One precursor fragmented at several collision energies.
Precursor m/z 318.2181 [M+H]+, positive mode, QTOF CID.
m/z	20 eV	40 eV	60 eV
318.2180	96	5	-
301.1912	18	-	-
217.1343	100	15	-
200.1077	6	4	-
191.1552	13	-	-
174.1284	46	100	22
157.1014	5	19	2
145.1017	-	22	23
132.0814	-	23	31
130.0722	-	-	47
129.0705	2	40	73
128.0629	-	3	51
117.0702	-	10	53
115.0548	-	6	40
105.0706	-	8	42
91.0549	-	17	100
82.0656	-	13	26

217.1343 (C13H17N2O+) dominates at low energy and 91.0549 (C7H7+) at high energy.
Formula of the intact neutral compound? C18H27N3O2. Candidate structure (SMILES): NCC1(c2ccccc2)CCN(C(=O)NC2CCCOC2)CC1.
